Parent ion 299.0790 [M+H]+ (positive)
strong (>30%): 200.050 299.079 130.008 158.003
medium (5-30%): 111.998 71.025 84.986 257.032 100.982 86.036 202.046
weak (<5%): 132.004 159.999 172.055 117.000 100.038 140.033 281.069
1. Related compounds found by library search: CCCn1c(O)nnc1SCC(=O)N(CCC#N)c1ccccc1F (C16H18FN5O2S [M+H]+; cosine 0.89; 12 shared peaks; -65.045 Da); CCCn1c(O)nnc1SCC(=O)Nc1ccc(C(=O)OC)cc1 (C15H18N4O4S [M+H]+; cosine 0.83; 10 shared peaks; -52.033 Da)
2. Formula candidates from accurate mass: C12H15FN4S2 (-1.7 ppm), C9H13F3N4O2S (+2.0 ppm), C8H15ClF4N2O3 (+3.3 ppm), C14H10F4N2O (-4.0 ppm), C13H18Cl2F2O (+4.9 ppm); 51 CHNOPSFCl formulas within 10 ppm
3. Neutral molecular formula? C9H13F3N4O2S
4. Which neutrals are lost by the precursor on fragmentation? C3H6 (propene) to 257.032
5. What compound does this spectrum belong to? 2-[(5-oxo-4-propyl-4,5-dihydro-1H-1,2,4-triazol-3-yl)sulfanyl]-N-(2,2,2-trifluoroethyl)acetamide
6. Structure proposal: CCCn1c(SCC(=O)NCC(F)(F)F)n[nH]c1=O
7. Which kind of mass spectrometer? Bruker timsTOF Pro 2
8. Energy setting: stepped 20/40/60 eV
9. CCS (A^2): 162.1
